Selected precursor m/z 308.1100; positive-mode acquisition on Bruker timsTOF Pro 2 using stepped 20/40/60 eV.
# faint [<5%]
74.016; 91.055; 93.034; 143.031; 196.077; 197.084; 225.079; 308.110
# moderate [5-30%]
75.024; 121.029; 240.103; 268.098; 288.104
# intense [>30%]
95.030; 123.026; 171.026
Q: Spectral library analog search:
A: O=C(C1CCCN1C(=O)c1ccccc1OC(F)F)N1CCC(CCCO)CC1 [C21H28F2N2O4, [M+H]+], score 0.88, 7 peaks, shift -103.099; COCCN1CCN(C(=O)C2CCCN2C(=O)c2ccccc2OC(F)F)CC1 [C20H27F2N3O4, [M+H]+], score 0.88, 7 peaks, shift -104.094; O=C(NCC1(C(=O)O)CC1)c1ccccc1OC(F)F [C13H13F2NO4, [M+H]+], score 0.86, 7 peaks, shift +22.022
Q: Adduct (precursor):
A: [M+H]+
Q: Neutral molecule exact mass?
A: 307.1020
Q: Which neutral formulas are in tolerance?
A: C16H15F2NO3 (+2.4 ppm), C10H17N3O8 (+3.8 ppm), C12H22NO4PS (+6.5 ppm), C10H20ClF2NO5 (+9.5 ppm); 41 CHNOPSFCl formulas within 10 ppm
Q: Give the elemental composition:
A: C16H15F2NO3
Q: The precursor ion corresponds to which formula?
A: C16H16F2NO3+
Q: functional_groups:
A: amide, methoxy, benzene ring
Q: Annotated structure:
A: c1ccc(C(=O)Nc2cc(C)ccc2OC)c(OC(F)F)c1
